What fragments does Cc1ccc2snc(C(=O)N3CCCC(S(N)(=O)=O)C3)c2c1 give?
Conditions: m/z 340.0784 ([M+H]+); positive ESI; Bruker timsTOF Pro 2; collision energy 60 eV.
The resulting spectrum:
INTENSE [> 30 %]:
148.023 [C8H6NS+]
MODERATE [5–30 %]:
104.050 / 121.011
FAINT [≤ 5 %]:
77.039 [C6H5+] / 116.050 / 176.016 [C9H6NOS+]
Collision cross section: 172.7
